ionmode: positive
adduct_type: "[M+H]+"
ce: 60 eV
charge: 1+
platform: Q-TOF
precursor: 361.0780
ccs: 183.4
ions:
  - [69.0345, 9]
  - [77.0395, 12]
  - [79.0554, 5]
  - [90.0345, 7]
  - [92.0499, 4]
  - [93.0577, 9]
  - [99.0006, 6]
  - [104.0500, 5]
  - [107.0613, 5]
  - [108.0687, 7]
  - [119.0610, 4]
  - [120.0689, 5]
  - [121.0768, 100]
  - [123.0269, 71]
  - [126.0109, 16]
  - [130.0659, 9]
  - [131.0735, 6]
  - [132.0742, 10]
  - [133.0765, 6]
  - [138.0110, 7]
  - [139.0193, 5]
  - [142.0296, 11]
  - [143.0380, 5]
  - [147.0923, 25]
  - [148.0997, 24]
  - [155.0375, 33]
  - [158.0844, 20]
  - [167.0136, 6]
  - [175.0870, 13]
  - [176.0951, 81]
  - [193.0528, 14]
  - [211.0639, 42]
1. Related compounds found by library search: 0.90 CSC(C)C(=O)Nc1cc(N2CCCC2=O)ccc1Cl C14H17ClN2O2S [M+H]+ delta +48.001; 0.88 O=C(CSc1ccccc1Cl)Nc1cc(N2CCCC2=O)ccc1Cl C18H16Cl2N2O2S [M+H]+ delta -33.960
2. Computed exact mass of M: 360.0699
3. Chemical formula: C18H17ClN2O2S
4. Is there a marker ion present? 77.0395 = phenyl
5. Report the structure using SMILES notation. O=C(CSc1ccccc1)Nc1cc(N2CCCC2=O)ccc1Cl
6. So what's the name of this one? N-[2-chloro-5-(2-oxopyrrolidin-1-yl)phenyl]-2-(phenylsulfanyl)acetamide
